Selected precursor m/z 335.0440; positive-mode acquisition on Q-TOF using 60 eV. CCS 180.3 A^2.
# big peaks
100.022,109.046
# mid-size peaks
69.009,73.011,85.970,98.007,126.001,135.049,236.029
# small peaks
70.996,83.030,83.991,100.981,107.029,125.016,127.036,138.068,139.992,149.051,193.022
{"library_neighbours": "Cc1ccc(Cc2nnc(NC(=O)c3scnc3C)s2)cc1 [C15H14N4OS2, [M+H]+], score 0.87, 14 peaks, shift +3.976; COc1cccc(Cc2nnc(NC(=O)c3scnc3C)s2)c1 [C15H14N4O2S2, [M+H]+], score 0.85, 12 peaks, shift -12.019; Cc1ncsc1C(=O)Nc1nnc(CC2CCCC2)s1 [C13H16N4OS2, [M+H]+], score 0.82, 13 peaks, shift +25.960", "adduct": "[M+H]+", "formula": "C14H11FN4OS2", "fragments": "236.029 C10H7FN3OS+; 126.001 C5H4NOS+; 109.046 C7H6F+", "smiles": "Fc1cccc(Cc2nnc(NC(=O)c3scnc3C)s2)c1"}
